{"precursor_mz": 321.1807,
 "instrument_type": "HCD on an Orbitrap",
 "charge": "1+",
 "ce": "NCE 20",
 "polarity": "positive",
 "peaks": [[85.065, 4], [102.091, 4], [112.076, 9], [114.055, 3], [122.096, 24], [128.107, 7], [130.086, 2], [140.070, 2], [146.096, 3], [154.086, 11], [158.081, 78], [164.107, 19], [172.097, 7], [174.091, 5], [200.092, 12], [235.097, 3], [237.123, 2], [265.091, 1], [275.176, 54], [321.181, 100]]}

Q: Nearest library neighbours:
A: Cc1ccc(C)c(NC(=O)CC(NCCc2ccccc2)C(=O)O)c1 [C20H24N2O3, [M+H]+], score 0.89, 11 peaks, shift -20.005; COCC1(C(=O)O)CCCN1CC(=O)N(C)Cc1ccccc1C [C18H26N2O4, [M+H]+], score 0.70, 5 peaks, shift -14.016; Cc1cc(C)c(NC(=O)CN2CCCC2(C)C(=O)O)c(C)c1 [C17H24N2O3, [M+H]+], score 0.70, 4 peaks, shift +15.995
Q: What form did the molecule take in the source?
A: [M+H]+
Q: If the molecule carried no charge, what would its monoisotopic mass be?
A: 320.1736
Q: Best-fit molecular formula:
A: C17H24N2O4
Q: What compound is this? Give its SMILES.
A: CCc1ccccc1NC(=O)CC(NCC1CCCO1)C(=O)O
